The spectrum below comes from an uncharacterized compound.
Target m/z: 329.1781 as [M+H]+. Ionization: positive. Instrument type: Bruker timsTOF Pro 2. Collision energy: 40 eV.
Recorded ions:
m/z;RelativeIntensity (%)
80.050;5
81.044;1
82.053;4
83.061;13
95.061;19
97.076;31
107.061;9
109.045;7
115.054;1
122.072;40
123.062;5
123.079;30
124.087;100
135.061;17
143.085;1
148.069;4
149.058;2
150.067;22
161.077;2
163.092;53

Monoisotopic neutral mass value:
328.1699
Major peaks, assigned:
163.092 C11H12F+; 150.067 C7H8N3O+; 135.061 C9H8F+; 124.087 C6H10N3+; 122.072 C6H8N3+; 97.076 C5H9N2+; 95.061 C5H7N2+; 83.061 C4H7N2+
Identify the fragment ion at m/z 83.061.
C4H7N2+
What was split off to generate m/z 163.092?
C7H10N4O
What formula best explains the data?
C18H21FN4O
What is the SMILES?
Cc1nccc(CNC(=O)NC2c3cccc(F)c3CCC2C)n1
